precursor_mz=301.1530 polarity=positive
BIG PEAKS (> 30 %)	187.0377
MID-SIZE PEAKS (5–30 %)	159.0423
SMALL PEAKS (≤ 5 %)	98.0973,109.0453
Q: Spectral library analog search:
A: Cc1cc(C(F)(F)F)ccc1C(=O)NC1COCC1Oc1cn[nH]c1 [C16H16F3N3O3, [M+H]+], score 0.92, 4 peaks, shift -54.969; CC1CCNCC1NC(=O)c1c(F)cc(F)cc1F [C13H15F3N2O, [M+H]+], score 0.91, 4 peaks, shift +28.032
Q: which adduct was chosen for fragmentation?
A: [M+H]+
Q: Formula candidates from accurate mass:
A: C15H19F3N2O (+2.6 ppm), C9H21FN4O6 (+4.0 ppm), C12H26ClFN2OS (+6.3 ppm), C12H23F3N2OS (-8.6 ppm); 30 CHNOPSFCl formulas within 10 ppm
Q: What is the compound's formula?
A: C15H19F3N2O
Q: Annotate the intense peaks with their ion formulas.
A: 187.0377 C9H6F3O+; 159.0423 C8H6F3+
Q: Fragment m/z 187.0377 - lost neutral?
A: C6H14N2
Q: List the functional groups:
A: amide, primary amine, benzene ring, trifluoromethyl
Q: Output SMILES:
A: Cc1ccc(C(=O)N(C)C2(CN)CCC2)cc1C(F)(F)F
Q: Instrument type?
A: Bruker timsTOF Pro 2
Q: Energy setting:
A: 40 eV
Q: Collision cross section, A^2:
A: 171.9
